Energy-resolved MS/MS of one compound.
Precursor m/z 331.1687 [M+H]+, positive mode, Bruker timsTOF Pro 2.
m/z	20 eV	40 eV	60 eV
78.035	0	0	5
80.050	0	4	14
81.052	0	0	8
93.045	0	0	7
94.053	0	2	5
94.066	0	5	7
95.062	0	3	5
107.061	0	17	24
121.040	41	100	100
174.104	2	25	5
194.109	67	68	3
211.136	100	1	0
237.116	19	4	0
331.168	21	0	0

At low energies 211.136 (C10H16FN4+) dominates the spectrum; 121.040 (C6H5N2O+) does so at high energies.
Fragments: 237.116 C11H14FN4O+; 211.136 C10H16FN4+; 194.109 C10H13FN3+; 174.104 C7H13FN3O+; 121.040 C6H5N2O+
Formula: C16H19FN6O
Smiles: O=C(NCC1CC(F)CN1Cc1ncccn1)Nc1cccnc1
